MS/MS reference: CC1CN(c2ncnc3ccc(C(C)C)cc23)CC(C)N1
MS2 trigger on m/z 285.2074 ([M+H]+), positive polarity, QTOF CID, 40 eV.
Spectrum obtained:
peaks = {
    84.081: (15, "C5H10N+"),
    158.083: (24, "C10H10N2+"),
    171.091: (14, "C11H11N2+"),
    173.108: (94, "C11H13N2+"),
    188.119: (12, "C11H14N3+"),
    200.119: (17, "C12H14N3+"),
    201.137: 47,
    202.136: 22,
    212.119: (40, "C13H14N3+"),
    213.126: (37, "C13H15N3+"),
    214.133: (25, "C13H16N3+"),
    228.150: (100, "C14H18N3+"),
    268.182: (14, "C17H22N3+"),
    285.207: (31, "C17H25N4+")
}
